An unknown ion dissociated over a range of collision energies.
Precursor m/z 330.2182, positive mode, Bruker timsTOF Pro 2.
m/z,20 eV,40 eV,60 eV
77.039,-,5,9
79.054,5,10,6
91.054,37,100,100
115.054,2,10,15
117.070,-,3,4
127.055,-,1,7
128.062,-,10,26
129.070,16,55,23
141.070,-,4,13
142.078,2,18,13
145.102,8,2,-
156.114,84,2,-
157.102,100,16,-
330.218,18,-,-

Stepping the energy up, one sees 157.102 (C12H13+) lose its lead to 91.054 (C7H7+).
{"adduct": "[M+H]+", "fragments": "157.102 C12H13+; 156.114 C7H14N3O+; 142.078 C11H10+; 141.070 C11H9+; 129.070 C10H9+; 128.062 C10H8+; 115.054 C9H7+; 91.054 C7H7+", "formula": "C19H27N3O2", "smiles": "CC(C)(C)c1nc(CNC(c2ccccc2)C2(CO)CCC2)no1"}
